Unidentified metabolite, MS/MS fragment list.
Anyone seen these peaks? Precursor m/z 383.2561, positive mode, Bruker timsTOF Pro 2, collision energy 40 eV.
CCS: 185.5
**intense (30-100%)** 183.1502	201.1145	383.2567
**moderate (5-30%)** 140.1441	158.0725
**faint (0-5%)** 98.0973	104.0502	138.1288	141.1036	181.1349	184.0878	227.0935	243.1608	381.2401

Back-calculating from [M+H]+, 383.2561 - 1.0073 yields a neutral mass of 382.2488 Da.
The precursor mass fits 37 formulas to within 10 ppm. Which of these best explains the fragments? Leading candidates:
C18H31FN6O2 -1.1 ppm, 73%
C21H30N6O +1.9 ppm, 100%
C21H35FN2OS +8.9 ppm, 98%
C21H30N6O explains m/z 227.0935 as C12H11N4O+, a fragment for which C21H35FN2OS has no subformula.
Of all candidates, C21H30N6O explains the product ions best (+1.9 ppm, RDBE 10).
Fragment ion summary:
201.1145 C11H13N4+, loss of C10H18N2O
183.1502 C10H19N2O+, loss of C11H12N4
158.0725 C9H8N3+, loss of C12H23N3O
140.1441 C9H18N+, loss of C12H13N5O
Likely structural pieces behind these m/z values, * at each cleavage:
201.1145 *N1CCn2c(nnc2-c2ccccc2)C1
183.1502 *C(=O)NCC1CCN(CCC)CC1
140.1441 *CC1CCN(CCC)CC1
Correct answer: CCCN1CCC(CNC(=O)N2CCn3c(nnc3-c3ccccc3)C2)CC1 with formula C21H30N6O
